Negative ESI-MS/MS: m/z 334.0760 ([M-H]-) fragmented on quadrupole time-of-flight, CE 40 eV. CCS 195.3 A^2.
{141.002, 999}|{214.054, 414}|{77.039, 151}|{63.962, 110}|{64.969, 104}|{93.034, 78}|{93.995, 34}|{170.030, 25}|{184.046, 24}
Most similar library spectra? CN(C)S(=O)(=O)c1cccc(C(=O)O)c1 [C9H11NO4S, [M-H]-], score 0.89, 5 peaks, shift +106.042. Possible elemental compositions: C16H17NO5S (+1.6 ppm), C11H12F3N5O4 (-2.6 ppm), C10H18N5O4PS (+4.7 ppm), C11H21Cl2F2N3S (+9.4 ppm), C9H9F4N9O (-10.0 ppm); 81 CHNOPSFCl formulas within 10 ppm. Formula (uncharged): C16H17NO5S. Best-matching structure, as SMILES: COc1ccccc1CN(C)S(=O)(=O)c1cccc(C(=O)O)c1.
